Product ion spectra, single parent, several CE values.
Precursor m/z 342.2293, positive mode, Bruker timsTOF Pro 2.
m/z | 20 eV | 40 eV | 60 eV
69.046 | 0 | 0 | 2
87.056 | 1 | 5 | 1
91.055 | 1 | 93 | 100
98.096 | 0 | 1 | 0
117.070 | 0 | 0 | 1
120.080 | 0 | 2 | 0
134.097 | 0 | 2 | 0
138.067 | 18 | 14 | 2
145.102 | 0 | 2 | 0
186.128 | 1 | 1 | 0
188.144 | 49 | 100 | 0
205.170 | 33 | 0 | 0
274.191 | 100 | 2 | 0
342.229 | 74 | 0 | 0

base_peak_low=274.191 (C16H24N3O+); base_peak_high=91.055 (C7H7+)
1. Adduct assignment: [M+H]+
2. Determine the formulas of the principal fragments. 274.191 C16H24N3O+; 205.170 C13H21N2+; 188.144 C13H18N+; 138.067 C6H8N3O+; 91.055 C7H7+
3. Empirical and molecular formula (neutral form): C19H27N5O
4. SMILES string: CC1CC(NC(=O)NCCn2ccnc2)CCN1Cc1ccccc1
5. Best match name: 1-(1-benzyl-2-methylpiperidin-4-yl)-3-[2-(1H-imidazol-1-yl)ethyl]urea
